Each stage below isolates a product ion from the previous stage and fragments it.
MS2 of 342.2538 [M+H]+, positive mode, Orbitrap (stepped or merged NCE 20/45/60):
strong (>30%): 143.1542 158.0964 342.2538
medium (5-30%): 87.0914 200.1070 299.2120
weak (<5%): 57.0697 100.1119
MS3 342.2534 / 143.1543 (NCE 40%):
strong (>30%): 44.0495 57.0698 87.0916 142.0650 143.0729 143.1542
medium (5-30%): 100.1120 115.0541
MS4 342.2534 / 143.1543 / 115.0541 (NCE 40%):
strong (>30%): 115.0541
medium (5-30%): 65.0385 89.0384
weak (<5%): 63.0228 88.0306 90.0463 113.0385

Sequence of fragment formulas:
C21H32N3O+, minus C13H13NO gives C8H19N2+
{"formula": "C21H31N3O", "smiles": "C(=O)(CCc1ccc2ccn(CC)c2c1)N1CCN(CC(C)C)CC1", "name": "3-(1-ETHYL-1H-INDOL-6-YL)-1-[4-(2-METHYLPROPYL)PIPERAZIN-1-YL]PROPAN-1-ONE"}
